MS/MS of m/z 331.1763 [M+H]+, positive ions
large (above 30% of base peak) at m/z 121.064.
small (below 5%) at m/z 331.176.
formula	C17H22N4O3
groups	methoxy; urea; benzene ring; morpholine; pyrazole
smiles	COc1ccc(Cn2ccc(NC(=O)N3CCOC(C)C3)n2)cc1
instrument	Orbitrap ID-X
collision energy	NCE 20%
